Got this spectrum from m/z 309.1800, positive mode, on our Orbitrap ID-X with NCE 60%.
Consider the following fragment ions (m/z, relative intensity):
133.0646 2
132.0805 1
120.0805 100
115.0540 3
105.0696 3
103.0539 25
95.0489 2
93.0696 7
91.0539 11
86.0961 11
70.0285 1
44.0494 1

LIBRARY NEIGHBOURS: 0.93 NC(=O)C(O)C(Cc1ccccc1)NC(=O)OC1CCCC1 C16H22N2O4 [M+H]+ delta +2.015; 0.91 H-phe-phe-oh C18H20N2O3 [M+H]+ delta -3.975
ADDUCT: [M+H]+
NEUTRAL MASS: 308.1736
CANDIDATE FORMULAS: C17H25FN2S (+1.5 ppm), C9H21FN8O3 (+2.1 ppm), C14H26F2N2OS (-2.2 ppm), C16H24N2O4 (-2.9 ppm); 9 CHNOPSFCl formulas within 5 ppm
FORMULA: C16H24N2O4
FRAGMENTS: 120.0805 C8H10N+, 103.0539 C8H7+, 93.0696 C7H9+, 91.0539 C7H7+, 86.0961 C5H12N+
NP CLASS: Amino acids and Peptides / Small peptides
SMILES: C(C)(C)CC(NC(=O)C(O)C(N)Cc1ccccc1)C(=O)O
NAME: Bestatin
MAIN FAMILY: Streptomycetaceae
